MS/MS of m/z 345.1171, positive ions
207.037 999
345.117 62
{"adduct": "[M+H]+", "formula": "C17H14F2N4O2", "smiles": "COc1ncccc1N(C)C(=O)c1cnn(-c2ccc(F)cc2F)c1", "instrument": "Bruker timsTOF Pro 2", "collision_energy": "20 eV"}
